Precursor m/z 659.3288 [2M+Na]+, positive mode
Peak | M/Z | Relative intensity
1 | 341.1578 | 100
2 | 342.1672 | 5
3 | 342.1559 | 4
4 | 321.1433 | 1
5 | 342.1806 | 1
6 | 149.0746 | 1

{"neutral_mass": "318.1692", "formula": "C16H22N4O3", "fragments": "341.1578 C16H22N4NaO3+", "instrument": "Bruker timsTOF Pro 2", "collision_energy": "60 eV", "ccs": "256.0"}
